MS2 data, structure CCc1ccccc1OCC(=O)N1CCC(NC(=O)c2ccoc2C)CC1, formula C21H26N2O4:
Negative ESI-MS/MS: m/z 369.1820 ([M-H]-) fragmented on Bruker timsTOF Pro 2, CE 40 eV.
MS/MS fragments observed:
BIG PEAKS: [81.0352	121.0657	124.0395	207.1140]
MID-SIZE PEAKS: [106.0419	123.0333	150.0556	161.0601	178.0879	179.1152	204.0889	205.0977	369.1808]
SMALL PEAKS: [108.0452	179.1194]
